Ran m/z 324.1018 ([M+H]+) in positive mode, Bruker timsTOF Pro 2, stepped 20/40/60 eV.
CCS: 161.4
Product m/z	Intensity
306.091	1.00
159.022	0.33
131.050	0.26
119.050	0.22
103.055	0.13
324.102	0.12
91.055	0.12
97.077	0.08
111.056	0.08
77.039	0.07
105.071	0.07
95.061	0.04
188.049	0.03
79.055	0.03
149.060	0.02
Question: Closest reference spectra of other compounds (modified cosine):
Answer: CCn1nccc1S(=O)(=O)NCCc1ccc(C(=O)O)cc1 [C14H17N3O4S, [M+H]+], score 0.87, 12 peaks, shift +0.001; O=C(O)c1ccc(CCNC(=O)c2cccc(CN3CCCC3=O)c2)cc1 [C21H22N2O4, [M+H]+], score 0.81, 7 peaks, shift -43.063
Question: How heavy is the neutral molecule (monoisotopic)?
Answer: 323.0940
Question: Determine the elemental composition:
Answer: C14H17N3O4S
Question: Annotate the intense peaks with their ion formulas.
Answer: 306.091 C14H16N3O3S+; 159.022 C5H7N2O2S+; 131.050 C9H7O+; 119.050 C8H7O+; 103.055 C8H7+; 97.077 C5H9N2+; 91.055 C7H7+; 77.039 C6H5+
Question: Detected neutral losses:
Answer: H2O (water) to 306.091
Question: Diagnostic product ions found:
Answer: 91.055 = benzyl/tropylium; 77.039 = phenyl
Question: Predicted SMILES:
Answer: Cc1cnn(C)c1S(=O)(=O)NCCc1ccc(C(=O)O)cc1
